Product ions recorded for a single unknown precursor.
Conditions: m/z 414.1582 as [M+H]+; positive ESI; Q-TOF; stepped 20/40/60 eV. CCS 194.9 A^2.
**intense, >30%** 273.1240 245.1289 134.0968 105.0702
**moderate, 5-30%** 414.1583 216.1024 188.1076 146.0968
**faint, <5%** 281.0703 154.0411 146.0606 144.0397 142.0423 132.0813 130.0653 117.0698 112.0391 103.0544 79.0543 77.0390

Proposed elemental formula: C22H24ClN3O3. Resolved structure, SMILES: Cc1c(Cl)cccc1NC(=O)CNC(=O)C1CC(=O)N(CCc2ccccc2)C1. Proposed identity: N-(3-chloro-2-methylphenyl)-2-{[5-oxo-1-(2-phenylethyl)pyrrolidin-3-yl]formamido}acetamide.
